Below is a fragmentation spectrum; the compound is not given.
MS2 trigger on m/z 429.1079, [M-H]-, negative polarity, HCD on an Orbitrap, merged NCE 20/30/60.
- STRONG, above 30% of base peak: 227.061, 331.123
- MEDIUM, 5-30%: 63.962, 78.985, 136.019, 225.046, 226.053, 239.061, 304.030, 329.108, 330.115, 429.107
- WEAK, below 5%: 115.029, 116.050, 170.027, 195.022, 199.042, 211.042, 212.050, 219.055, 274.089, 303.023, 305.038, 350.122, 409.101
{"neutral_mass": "430.1163", "precursor_ion": "C22H19F2N2O3S-", "fragments": "331.123 C21H16FN2O-; 78.985 CH3O2S-; 63.962 O2S-", "formula": "C22H20F2N2O3S", "rdbe": "13", "groups": "amide; aniline nitrogen; sulfonamide; benzene ring; aryl fluoride", "smiles": "Cc1ccccc1CN(c1ccc(C(=O)Nc2ccc(F)cc2F)cc1)S(C)(=O)=O"}
